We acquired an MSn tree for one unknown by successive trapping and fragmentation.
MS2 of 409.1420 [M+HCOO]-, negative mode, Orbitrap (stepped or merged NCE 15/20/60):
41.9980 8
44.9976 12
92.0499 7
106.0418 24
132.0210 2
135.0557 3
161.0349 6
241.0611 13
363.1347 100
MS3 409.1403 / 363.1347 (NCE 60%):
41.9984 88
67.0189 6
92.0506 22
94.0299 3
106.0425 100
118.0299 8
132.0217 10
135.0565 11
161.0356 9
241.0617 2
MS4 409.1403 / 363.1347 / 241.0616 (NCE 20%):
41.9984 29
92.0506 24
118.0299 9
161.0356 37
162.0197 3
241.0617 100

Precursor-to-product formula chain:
C22H21N2O6-, minus CH2O2 gives C21H19N2O4-, minus C8H10O gives C13H9N2O3-
{"formula": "C21H20N2O4", "smiles": "C(=O)(NCc1ccco1)c1cccc(NC(=O)Cc2ccc(OC)cc2)c1"}
